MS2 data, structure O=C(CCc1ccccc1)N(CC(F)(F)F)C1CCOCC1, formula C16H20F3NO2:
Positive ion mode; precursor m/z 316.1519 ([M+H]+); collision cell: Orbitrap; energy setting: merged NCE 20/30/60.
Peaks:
105.0695 100
184.0944 36
133.0645 21
67.0539 14
91.0538 14
85.0644 10
316.1514 8
57.0696 8
